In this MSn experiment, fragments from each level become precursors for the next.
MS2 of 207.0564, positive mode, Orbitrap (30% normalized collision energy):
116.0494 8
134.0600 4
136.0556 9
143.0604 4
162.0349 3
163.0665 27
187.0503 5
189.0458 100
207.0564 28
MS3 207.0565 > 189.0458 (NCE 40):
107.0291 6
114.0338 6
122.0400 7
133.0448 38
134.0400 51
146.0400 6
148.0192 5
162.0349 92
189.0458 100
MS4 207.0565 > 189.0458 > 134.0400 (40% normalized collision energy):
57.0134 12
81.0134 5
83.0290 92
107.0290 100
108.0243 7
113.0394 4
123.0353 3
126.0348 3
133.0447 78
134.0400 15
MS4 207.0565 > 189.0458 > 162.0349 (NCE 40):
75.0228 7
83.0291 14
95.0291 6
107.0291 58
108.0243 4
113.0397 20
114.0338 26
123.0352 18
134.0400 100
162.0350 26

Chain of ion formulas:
C10H8FN2O2+ -(H2O)-> C10H6FN2O+ -(C2HNO)-> C8H5FN+
C10H8FN2O2+ -(H2O)-> C10H6FN2O+ -(CHN)-> C9H5FNO+
1. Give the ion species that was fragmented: [M+H]+
2. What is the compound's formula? C10H7FN2O2
3. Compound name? 3-(2-FLUOROPHENYL)-1H-PYRAZOLE-4-CARBOXYLIC ACID
4. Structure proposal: O=C(O)c1cn[nH]c1-c1ccccc1F
